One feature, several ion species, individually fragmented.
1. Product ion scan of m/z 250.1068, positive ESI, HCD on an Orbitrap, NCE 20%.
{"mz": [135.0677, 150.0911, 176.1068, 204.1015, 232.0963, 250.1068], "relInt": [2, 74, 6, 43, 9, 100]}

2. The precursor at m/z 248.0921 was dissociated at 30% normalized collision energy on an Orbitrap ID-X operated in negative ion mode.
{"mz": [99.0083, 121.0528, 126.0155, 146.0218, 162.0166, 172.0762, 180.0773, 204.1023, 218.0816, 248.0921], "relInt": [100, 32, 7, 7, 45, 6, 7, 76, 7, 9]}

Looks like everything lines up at 249.0995 from 250.1068 as [M+H]+; 249.0994 from 248.0921 as [M-H]- neutral.
{"formula": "C13H15NO4", "fragments": "from the [M+H]+ precursor, 232.0963 C13H14NO3+; 204.1015 C12H14NO2+; 176.1068 C11H14NO+; 150.0911 C9H12NO+", "smiles": "COc1ccc(C)cc1N1CC(C(=O)O)CC1=O"}
